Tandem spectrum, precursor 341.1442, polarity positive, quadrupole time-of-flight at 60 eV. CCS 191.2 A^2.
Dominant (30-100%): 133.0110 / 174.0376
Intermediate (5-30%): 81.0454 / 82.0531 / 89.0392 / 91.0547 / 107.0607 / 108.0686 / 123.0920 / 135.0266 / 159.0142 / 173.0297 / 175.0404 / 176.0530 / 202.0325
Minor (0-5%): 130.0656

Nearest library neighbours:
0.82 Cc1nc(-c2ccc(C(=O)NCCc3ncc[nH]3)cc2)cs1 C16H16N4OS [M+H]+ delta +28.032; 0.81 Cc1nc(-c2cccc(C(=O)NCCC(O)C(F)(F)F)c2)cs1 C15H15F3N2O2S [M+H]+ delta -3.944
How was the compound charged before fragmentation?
[M+H]+
Neutral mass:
340.1358
Q: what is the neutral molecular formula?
C18H20N4OS
Interpreted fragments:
174.0376 C10H8NS+, 108.0686 C6H8N2+, 89.0392 C7H5+
Molecule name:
N-[(1S)-1-(1H-imidazol-2-yl)-2-methylpropyl]-4-(2-methyl-1,3-thiazol-4-yl)benzamide
What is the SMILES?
Cc1nc(-c2ccc(C(=O)NC(c3ncc[nH]3)C(C)C)cc2)cs1
